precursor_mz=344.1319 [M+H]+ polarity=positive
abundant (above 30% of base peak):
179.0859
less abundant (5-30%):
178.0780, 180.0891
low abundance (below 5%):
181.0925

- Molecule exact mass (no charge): 343.1242
- Possible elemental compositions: C19H21NO3S (+1.2 ppm), C19H19ClFN3 (-1.5 ppm), C18H24Cl2FN (-6.9 ppm); 64 CHNOPSFCl formulas within 10 ppm
- From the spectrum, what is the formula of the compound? C19H21NO3S
- What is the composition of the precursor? C19H22NO3S+
- Peak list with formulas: 179.0859 C14H11+, 178.0780 C14H10+
- Which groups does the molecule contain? amide, sulfone, benzene ring
- Write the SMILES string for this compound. CCCS(=O)(=O)CC(=O)N1Cc2ccccc2-c2ccccc2C1
- Instrument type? Bruker timsTOF Pro 2
- CE: 40 eV
- Collision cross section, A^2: 180.4
